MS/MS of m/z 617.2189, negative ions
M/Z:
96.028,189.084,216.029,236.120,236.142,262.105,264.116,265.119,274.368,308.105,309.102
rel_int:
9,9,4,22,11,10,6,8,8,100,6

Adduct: [2M-H]-
Neutral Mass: 309.1125
Formula: C14H16FN3O4
Fragments: 308.105 C14H15FN3O4-, 236.120 C12H15FN3O-
Smiles: CNC(=O)C1CCC(C(=O)O)N(C(=O)c2ccc(F)cn2)C1
Instrument: Bruker timsTOF Pro 2
Collision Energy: 40 eV
Ccs: 230.4
